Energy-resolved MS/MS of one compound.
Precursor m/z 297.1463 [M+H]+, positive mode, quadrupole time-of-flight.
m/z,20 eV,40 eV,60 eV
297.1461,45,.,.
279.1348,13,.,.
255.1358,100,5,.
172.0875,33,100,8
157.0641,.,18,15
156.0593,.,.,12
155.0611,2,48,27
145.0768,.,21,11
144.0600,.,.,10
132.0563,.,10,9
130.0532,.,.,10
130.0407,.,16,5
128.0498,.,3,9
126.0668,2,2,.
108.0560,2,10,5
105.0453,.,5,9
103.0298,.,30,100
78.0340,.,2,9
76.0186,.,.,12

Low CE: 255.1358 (C13H15N6+) most intense. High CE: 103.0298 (C6H3N2+) most intense.
FORMULA	C15H16N6O
SMILES	CC(=O)Nc1ccn(C2CCN(c3ncccc3C#N)C2)n1
